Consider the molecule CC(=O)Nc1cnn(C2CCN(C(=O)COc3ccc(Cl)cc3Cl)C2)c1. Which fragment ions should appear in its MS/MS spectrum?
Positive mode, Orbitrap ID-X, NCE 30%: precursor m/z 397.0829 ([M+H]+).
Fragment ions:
- [111.068, 100]
- [272.024, 33] (C12H12Cl2NO2+)
- [397.082, 15] (C17H19Cl2N4O3+)
- [70.065, 12] (C4H8N+)
- [254.013, 12] (C12H10Cl2NO+)
- [69.057, 5] (C4H7N+)
- [138.066, 4] (C6H8N3O+)
- [195.124, 4] (C9H15N4O+)
